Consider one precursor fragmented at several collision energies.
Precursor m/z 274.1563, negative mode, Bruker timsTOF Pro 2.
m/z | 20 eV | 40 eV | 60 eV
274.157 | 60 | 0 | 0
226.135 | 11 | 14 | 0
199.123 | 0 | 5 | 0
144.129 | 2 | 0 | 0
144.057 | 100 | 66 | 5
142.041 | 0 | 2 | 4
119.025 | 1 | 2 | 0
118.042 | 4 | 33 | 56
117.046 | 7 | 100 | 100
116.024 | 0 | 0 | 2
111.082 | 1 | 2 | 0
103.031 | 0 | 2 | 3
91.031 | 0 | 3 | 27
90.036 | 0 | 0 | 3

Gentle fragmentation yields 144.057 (C8H6N3-) as the main ion, while stronger fragmentation makes 117.046 (C7H5N2-) the main ion.
{"adduct": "[M-H]-", "formula": "C15H21N3O2", "smiles": "N#Cc1ccc(NC(CO)C(O)C2CCCCC2)nc1", "name": "6-[(1-cyclohexyl-1,3-dihydroxypropan-2-yl)amino]pyridine-3-carbonitrile"}
